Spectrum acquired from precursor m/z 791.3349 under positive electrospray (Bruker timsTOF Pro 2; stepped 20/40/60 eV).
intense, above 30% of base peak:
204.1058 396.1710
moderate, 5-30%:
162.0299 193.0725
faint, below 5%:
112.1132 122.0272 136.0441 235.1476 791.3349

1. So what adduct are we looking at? [2M+H]+
2. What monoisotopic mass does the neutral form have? 395.1627
3. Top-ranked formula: C17H25N5O4S
4. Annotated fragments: 204.1058 C9H18NO2S+; 162.0299 C7H4N3O2+
5. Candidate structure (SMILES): C(C)S(=O)(=O)N1CCC(C(C)N(C)C(=O)c2ccc3[nH]c(=O)[nH]c3n2)CC1
6. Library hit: N-{1-[1-(ethanesulfonyl)piperidin-4-yl]ethyl}-N-methyl-2-oxo-1H,2H,3H-imidazo[4,5-b]pyridine-5-carboxamide
